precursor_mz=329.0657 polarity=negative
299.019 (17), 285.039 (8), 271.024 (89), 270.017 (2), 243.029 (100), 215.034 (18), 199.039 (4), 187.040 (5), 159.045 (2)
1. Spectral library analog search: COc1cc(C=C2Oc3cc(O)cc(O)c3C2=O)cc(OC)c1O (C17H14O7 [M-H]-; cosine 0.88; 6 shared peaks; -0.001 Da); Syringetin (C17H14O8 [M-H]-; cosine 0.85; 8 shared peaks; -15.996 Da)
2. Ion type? [M-H]-
3. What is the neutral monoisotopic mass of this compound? 330.0740
4. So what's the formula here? C17H14O7
5. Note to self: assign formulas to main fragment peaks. 299.019 C15H7O7-, 285.039 C15H9O6-, 271.024 C14H7O6-
6. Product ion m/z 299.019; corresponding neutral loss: C2H6
7. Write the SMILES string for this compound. COc1c(O)cc2c(c1O)C(=O)c1c(cc(C)c(O)c1OC)C2=O
8. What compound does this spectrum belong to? Aurantio-obtusin
9. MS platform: Orbitrap ID-X
10. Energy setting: 60% (normalized)
